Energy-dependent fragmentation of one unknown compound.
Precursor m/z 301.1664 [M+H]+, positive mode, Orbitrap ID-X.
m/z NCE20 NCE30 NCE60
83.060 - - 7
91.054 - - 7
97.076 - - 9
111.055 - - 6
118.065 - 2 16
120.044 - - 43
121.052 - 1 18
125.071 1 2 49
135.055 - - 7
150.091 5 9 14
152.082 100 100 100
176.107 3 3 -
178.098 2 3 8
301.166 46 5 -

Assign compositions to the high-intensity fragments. 152.082 C7H10N3O+; 150.091 C9H12NO+; 121.052 C7H7NO+; 120.044 C7H6NO+; 118.065 C8H8N+. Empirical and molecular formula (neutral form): C16H20N4O2. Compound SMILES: c1cccc(OC)c1N1CCN(c2nccn(C)c2=O)CC1.
